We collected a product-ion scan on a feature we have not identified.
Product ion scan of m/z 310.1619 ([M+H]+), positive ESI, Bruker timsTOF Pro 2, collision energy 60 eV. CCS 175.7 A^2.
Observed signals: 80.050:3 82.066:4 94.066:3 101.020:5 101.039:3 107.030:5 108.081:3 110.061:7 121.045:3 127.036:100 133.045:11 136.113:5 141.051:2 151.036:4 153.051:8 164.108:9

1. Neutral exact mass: 309.1540
2. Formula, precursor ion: C17H22F2NO2+
3. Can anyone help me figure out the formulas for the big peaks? 153.051 C9H7F2+, 133.045 C9H6F+, 127.036 C7H5F2+, 110.061 C6H8NO+, 107.030 C7H4F+
4. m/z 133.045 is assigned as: C9H6F+
5. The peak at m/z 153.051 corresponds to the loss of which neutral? C8H15NO2
6. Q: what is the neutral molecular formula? C17H21F2NO2
7. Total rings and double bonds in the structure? 7
8. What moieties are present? amide, alcohol, benzene ring, piperidine, aryl fluoride
9. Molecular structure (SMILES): O=C(N1CCC(Cc2cc(F)ccc2F)CC1)C1(CO)CC1
